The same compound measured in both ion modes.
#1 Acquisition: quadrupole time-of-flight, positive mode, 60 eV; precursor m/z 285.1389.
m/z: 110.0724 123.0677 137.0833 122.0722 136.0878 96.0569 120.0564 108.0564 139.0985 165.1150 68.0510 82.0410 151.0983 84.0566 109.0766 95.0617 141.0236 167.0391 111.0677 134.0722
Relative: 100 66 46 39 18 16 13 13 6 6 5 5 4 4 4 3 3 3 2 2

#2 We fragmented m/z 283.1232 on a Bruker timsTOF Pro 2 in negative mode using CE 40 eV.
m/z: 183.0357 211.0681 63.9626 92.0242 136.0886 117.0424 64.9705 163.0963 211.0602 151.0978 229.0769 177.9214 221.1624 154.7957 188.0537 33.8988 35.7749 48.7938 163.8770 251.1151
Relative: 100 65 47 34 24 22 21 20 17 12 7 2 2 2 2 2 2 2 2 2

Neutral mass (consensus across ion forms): 284.1316 from 285.1389 as [M+H]+, 284.1305 from 283.1232 as [M-H]-
Identify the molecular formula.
C12H20N4O2S
Which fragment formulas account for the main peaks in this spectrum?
from the [M-H]- precursor, 163.0963 C8H11N4-; 151.0978 C7H11N4-; 92.0242 C4H2N3-; 64.9705 HO2S-; 63.9626 O2S-
Predicted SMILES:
C=CCCS(=O)(=O)NCc1nnc(C2CCC2)n1C
